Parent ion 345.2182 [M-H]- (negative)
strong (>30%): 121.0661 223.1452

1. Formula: C20H30N2O3
2. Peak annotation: 223.1452 C12H19N2O2-, 121.0661 C8H9O-
3. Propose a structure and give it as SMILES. Cc1ccc(OCCC(=O)NC2(C(N)=O)CCC(C)(C)CC2)cc1C
4. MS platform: Bruker timsTOF Pro 2
5. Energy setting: 20 eV
6. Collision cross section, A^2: 193.8
